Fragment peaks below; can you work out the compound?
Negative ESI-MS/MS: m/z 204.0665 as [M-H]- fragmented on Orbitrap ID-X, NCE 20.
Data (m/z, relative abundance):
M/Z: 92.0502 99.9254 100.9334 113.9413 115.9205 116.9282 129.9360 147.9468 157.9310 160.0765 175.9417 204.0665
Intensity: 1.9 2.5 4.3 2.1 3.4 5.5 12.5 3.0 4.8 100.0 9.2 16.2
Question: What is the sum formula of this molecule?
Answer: C11H11NO3
Question: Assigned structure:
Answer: O=C(O)c1cccc(NC(=O)C2CC2)c1
Question: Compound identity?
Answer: 3-[(cyclopropylcarbonyl)amino]benzoic acid
